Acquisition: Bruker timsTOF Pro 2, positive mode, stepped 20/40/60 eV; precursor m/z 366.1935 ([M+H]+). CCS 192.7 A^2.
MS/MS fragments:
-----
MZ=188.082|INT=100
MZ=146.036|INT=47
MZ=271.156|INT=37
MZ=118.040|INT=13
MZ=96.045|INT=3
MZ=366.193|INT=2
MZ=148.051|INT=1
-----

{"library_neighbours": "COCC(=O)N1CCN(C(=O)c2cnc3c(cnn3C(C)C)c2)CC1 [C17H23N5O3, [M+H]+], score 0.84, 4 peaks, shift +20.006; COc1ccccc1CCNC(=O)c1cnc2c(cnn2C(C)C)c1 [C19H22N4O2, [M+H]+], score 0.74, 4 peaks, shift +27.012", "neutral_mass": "365.1852", "candidate_formulas": "C13H28F4N3O2P (+1.9 ppm), C20H23N5O2 (+2.9 ppm), C17H33ClNO3P (-6.7 ppm), C17H29F2NO3S (+7.1 ppm), C17H24F5N3 (-7.7 ppm); 39 CHNOPSFCl formulas within 10 ppm", "formula": "C20H23N5O2", "fragments": "271.156 C15H19N4O+, 188.082 C10H10N3O+, 146.036 C7H4N3O+, 118.040 C6H4N3+", "name": "2-({1-[1-(propan-2-yl)-1H-pyrazolo[3,4-b]pyridine-5-carbonyl]piperidin-4-yl}oxy)pyridine", "smiles": "CC(C)n1ncc2cc(C(=O)N3CCC(Oc4ccccn4)CC3)cnc21"}
